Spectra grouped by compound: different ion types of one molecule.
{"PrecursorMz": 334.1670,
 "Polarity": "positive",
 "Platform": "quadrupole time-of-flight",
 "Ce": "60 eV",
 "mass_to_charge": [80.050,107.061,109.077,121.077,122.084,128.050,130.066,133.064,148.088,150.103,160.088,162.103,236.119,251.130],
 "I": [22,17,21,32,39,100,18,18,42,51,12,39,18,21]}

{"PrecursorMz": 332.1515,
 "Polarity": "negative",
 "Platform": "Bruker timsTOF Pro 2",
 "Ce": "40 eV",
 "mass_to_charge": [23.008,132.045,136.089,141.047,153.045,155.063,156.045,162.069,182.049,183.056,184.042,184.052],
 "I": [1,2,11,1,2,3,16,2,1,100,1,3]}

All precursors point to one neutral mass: 333.1597 from 334.1670 as [M+H]+, 333.1588 from 332.1515 as [M-H]-.
{"formula": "C19H19N5O", "fragments": "from the [M+H]+ precursor, 162.103 C9H12N3+, 150.103 C8H12N3+, 148.088 C8H10N3+, 128.050 C9H6N+, 122.084 C7H10N2+", "smiles": "Cc1nc(C)c(C)c(N2CC(C#N)C3(C2)C(=O)Nc2ccccc23)n1", "name": "2-oxo-1'-(2,5,6-trimethylpyrimidin-4-yl)-1,2-dihydrospiro[indole-3,3'-pyrrolidine]-4'-carbonitrile"}
